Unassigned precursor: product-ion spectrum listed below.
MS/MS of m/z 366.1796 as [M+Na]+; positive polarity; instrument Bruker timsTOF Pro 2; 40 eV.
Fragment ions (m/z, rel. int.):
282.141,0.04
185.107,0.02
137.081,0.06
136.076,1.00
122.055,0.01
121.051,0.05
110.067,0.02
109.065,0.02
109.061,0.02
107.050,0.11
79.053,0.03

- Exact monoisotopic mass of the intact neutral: 343.1896
- Parent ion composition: C19H25N3NaO3+
- Peak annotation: 136.076 C8H10NO+; 107.050 C7H7O+
- Fragment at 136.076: C8H10NO+
- Assign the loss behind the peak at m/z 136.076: C11H15N2NaO2
- Deduce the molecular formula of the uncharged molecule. C19H25N3O3
- Rings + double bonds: 9
- Substructures: amide; methoxy; benzene ring
- Translate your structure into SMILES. COc1ccccc1C(NC(=O)CCC1CCCC1)c1noc(C)n1
